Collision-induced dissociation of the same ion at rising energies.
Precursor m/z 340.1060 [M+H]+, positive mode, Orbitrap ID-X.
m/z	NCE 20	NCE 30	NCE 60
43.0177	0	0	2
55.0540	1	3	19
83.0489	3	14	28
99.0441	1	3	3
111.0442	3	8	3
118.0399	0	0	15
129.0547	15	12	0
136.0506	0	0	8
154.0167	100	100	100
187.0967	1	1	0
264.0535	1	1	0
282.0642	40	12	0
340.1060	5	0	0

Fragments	282.0642 C12H13ClN3O3+; 154.0167 C6H5ClN3+; 129.0547 C6H9O3+; 118.0399 C6H4N3+; 83.0489 C5H7O+; 55.0540 C4H7+
Formula	C15H18ClN3O4
Smiles	C1(C)(C)OC2C(n3ccc4c(Cl)ncnc43)OC(CO)C2(C)O1
